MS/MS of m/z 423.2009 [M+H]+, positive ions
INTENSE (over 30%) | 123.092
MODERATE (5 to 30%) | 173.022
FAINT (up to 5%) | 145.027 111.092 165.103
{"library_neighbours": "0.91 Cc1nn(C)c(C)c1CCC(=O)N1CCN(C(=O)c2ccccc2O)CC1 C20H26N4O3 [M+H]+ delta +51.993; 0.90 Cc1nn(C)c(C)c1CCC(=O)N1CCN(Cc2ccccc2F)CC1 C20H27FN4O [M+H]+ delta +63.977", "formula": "C21H25F3N4O2", "precursor_ion": "C21H26F3N4O2+", "groups": "amide; benzene ring; piperazine; pyrazole; trifluoromethyl", "smiles": "Cc1nn(C)c(C)c1CCC(=O)N1CCN(C(=O)c2cccc(C(F)(F)F)c2)CC1", "instrument": "Bruker timsTOF Pro 2", "collision_energy": "60 eV", "ccs": "182.0"}
